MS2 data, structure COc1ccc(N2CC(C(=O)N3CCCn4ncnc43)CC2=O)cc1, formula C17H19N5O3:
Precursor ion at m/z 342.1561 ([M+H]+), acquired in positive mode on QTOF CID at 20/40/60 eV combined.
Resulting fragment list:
97.051:12[C3H5N4+] 108.057:7[C5H6N3+] 121.053:9[C5H5N4+] 122.060:14[C7H8NO+] 125.083:100[C5H9N4+] 136.076:65[C8H10NO+] 179.093:78[C8H11N4O+] 190.087:15[C11H12NO2+] 191.093:22[C9H11N4O+] 207.088:43[C9H11N4O2+] 218.082:38[C12H12NO3+] 342.157:75[C17H20N5O3+]
CCS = 184.1
